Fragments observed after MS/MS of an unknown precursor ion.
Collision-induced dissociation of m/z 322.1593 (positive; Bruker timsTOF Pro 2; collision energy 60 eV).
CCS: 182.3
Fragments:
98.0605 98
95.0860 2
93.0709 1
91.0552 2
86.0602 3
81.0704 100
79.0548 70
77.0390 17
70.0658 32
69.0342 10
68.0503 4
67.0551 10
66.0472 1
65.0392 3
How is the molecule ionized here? [M+H]+
Characteristic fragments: 70.0658 = pyrrolinium (proline/pyrrolidine immonium)
Determine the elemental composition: C16H23N3O2S
How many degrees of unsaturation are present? 7
Output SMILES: C(=C)CC1(CSc2nnc(CN3CCCC3=O)o2)CCCC1
